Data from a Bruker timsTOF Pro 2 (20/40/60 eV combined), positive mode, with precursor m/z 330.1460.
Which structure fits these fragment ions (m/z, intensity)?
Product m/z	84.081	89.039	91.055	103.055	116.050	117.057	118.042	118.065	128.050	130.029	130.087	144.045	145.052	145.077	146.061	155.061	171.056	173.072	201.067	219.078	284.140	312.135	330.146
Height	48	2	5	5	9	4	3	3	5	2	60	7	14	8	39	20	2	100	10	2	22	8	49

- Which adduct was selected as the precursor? [M+H]+
- What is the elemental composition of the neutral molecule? C17H19N3O4
- Annotate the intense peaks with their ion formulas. 173.072 C10H9N2O+; 130.087 C6H12NO2+; 84.081 C5H10N+
- Which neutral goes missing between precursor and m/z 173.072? C7H11NO3
- Assigned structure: Cn1nc(CC(=O)N2CCCCC2C(=O)O)c2ccccc2c1=O
